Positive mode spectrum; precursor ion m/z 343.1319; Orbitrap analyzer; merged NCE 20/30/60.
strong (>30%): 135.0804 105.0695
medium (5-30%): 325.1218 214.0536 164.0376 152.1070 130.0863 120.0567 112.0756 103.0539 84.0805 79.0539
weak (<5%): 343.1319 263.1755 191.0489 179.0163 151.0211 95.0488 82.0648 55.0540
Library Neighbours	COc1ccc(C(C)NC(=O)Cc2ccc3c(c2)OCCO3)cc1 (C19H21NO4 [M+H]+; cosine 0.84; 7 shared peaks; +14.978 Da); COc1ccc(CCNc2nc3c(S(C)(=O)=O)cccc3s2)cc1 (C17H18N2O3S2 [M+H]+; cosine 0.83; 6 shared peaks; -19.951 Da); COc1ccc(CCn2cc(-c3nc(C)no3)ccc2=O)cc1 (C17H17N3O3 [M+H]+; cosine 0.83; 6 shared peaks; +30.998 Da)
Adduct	[M+H]+
Neutral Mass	342.1249
Formula	C15H22N2O5S
Fragments	135.0804 C9H11O+; 112.0756 C6H10NO+; 105.0695 C8H9+; 103.0539 C8H7+; 79.0539 C6H7+
Diagnostic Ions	84.0805 = tetrahydropyridinium (piperidine type)
Groups	carboxylic acid; methoxy; sulfonamide; benzene ring; piperidine
Smiles	C(CNS(=O)(=O)N1CCC(C(=O)O)CC1)c1cccc(OC)c1
